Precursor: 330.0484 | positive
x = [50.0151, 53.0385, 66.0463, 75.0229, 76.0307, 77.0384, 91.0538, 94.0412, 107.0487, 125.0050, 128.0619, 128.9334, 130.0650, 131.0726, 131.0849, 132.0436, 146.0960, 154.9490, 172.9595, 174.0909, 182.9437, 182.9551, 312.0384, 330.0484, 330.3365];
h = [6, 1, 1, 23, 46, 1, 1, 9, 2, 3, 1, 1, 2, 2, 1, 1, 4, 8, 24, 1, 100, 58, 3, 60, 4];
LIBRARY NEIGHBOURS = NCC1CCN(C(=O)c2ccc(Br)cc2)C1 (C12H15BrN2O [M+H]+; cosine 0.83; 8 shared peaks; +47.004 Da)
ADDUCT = [M+H]+
FORMULA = C17H16BrNO
FRAGMENTS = 182.9437 C7H4BrO+, 154.9490 C6H4Br+, 146.0960 C10H12N+, 76.0307 C6H4+, 75.0229 C6H3+
SMILES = C(=O)(Nc1cccc2c1CCCC2)c1ccc(Br)cc1
NAME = 4-bromo-N-(5,6,7,8-tetrahydronaphthalen-1-yl)benzamide
INSTRUMENT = Orbitrap ID-X, MSn scans merged into one pseudo-MS2
COLLISION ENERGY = NCE 20/40/45/60 merged
